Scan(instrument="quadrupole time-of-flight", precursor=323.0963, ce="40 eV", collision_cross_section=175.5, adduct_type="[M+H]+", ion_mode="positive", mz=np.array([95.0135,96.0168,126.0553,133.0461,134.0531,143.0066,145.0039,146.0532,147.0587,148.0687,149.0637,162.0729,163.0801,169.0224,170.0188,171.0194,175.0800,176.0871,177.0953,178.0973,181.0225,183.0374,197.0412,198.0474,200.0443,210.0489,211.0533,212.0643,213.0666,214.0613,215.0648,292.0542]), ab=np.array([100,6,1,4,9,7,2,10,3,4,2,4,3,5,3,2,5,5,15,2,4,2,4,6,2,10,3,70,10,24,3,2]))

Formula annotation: C16H16ClFN2O2. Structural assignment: CN1CCC(NC(=O)c2ccoc2)C1c1ccc(Cl)c(F)c1. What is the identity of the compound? N-[2-(4-chloro-3-fluorophenyl)-1-methylpyrrolidin-3-yl]furan-3-carboxamide.
